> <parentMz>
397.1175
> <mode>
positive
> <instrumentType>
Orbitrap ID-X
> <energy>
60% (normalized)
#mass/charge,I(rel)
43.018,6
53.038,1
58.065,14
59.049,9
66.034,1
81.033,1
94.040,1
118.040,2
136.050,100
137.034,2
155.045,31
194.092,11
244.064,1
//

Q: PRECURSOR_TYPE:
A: [M+H]+
Q: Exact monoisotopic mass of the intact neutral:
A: 396.1102
Q: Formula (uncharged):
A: C19H17ClN6O2
Q: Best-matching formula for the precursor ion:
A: C19H18ClN6O2+
Q: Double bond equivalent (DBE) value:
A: 14
Q: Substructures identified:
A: amide; ketone; nitrile; benzene ring; pyrazole; aryl chloride
Q: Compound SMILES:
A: CC(=O)c1cc(C(=O)NC(C)Cn2ccc(-c3ccc(C#N)c(Cl)c3)n2)[nH]n1
